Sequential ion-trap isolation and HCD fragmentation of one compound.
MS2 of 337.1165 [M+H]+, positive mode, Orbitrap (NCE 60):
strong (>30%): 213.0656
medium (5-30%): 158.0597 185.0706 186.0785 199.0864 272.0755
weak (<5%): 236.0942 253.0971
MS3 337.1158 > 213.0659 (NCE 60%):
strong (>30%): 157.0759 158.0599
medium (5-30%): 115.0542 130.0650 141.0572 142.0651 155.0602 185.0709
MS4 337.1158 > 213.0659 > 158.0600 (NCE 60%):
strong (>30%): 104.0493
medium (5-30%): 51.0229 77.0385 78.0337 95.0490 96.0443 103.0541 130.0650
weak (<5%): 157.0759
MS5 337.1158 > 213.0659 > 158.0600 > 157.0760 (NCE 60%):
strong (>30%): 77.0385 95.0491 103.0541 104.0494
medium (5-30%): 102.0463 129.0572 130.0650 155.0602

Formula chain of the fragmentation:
C17H16F3N2O2+ -(C5H7F3)-> C12H9N2O2+ -(C2HNO)-> C10H8NO+
Question: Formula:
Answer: C17H15F3N2O2
Question: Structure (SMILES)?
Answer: COc1ccc(-c2cccnc2)cc1NC(=O)C1(C(F)(F)F)CC1
